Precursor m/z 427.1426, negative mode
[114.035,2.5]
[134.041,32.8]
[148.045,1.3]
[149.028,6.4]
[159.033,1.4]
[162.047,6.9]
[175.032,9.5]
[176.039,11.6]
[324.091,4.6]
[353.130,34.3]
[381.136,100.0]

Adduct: [M+HCOO]-
Formula: C20H19FN4O3
Fragments: 381.136 C20H18FN4O3-; 175.032 C9H4FN2O-; 162.047 C8H5FN3-
Groups: amide, benzene ring, aryl fluoride
Smiles: CCOc1ccc2c(c1)C(NC(=O)c1cn(-c3ccc(F)cc3)nn1)CCO2
Name: N-(6-ethoxy-3,4-dihydro-2H-1-benzopyran-4-yl)-1-(4-fluorophenyl)-1H-1,2,3-triazole-4-carboxamide
Instrument: Bruker timsTOF Pro 2
Collision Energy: stepped 20/40/60 eV
Ccs: 202.4
